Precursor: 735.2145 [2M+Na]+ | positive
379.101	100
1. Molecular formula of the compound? C17H16N4O5
2. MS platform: Bruker timsTOF Pro 2
3. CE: stepped 20/40/60 eV
4. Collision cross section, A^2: 256.1
